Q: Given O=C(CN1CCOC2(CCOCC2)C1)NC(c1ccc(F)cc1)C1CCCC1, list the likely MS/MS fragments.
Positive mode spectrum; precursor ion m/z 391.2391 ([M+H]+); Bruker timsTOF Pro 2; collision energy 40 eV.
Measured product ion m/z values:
81.0705 4 C6H9+
97.0651 5 C6H9O+
101.0717 4 C4H9N2O+
109.0452 100 C7H6F+
135.0607 4 C9H8F+
170.1179 27 C9H16NO2+
177.1077 13 C12H14F+
Collision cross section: 202.0
